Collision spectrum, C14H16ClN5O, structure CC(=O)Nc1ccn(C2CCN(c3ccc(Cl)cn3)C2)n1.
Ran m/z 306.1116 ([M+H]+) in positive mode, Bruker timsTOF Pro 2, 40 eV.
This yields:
strong (>30%): 181.053
medium (5-30%): 111.995 139.006 153.022 166.029 179.037
